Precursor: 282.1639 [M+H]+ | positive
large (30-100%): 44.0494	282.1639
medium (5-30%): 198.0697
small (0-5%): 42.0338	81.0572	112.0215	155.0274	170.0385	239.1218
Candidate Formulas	C14H23N3OS (+1.6 ppm), C13H25ClFNO2 (+3.0 ppm), C9H18F3N7 (-3.4 ppm), C19H20FN (-4.8 ppm); 8 CHNOPSFCl formulas within 5 ppm
Formula	C14H23N3OS
Fragments	198.0697 C8H12N3OS+, 44.0494 C2H6N+
Class	Organooxygen compounds / Ethers
Name	Xanomeline
Smiles	CCCCCCOc1nsnc1C1=CCCN(C)C1
Instrument	Orbitrap ID-X
Collision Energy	stepped or merged NCE 20/30/60
